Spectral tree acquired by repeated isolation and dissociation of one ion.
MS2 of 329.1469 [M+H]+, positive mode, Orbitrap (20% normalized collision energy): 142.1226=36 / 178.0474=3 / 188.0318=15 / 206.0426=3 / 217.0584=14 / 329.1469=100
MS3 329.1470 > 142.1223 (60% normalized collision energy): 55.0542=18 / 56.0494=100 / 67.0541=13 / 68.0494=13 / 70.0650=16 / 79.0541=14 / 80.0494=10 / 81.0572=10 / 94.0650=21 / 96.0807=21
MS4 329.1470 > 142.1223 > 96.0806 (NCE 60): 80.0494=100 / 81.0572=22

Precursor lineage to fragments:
C16H20F3N2O2+ -(C8H4F3NO)-> C8H16NO+ -(C2H6O)-> C6H10N+
1. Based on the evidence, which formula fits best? C16H19F3N2O2
2. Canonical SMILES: O=C(Cc1cc(C(F)(F)F)ccn1)N1CC(C2CCOCC2)C1
